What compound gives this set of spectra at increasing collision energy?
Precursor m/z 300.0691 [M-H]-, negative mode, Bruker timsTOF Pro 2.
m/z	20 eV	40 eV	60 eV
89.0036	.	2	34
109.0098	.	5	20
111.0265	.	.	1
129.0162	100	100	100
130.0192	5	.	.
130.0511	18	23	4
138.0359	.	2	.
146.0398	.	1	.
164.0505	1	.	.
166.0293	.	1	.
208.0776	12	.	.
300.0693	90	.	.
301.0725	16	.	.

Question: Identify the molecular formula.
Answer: C13H13F2NO5
Question: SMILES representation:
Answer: O=C(O)C1CN(C(=O)COc2ccc(F)cc2F)CCO1
